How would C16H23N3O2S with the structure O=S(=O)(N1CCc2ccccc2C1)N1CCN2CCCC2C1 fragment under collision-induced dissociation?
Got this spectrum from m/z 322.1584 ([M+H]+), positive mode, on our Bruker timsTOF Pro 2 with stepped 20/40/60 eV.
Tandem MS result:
81.057:3 82.065:8 84.081:18 94.066:4 95.063:2 96.081:10 97.076:6 123.092:16 125.108:39 189.070:100 191.067:6 322.159:33
